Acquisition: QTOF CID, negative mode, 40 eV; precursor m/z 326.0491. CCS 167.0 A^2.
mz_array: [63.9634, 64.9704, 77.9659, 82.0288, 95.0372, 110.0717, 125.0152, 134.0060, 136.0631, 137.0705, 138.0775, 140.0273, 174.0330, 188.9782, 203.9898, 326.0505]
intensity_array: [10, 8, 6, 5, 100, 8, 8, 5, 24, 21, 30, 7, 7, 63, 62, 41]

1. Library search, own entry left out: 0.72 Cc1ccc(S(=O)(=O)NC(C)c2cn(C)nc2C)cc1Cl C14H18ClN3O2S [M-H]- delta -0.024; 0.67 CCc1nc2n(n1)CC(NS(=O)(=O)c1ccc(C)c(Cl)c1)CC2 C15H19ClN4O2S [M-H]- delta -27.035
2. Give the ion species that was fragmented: [M-H]-
3. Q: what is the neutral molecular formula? C12H14ClN5O2S
4. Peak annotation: 203.9898 C7H7ClNO2S-, 188.9782 C7H6ClO2S-, 138.0775 C5H8N5-, 136.0631 C5H6N5-, 110.0717 C5H8N3-, 77.9659 NO2S-, 64.9704 HO2S-, 63.9634 O2S-
5. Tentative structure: n1n[nH]nc1C1CCN(S(=O)(=O)c2ccc(C)cc2Cl)C1
